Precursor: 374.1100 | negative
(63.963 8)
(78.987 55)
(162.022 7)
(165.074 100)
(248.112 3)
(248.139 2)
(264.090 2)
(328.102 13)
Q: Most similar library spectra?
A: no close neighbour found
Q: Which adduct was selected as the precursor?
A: [M+HCOO]-
Q: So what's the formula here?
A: C15H23NO3S2
Q: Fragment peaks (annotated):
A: 328.102 C15H22NO3S2-; 165.074 C10H13S-; 78.987 CH3O2S-
Q: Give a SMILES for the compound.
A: C1(C(=O)NCCCS(C)(=O)=O)(c2cccs2)CCCCC1
Q: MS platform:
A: Bruker timsTOF Pro 2
Q: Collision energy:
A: 40 eV
Q: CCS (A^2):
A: 183.4
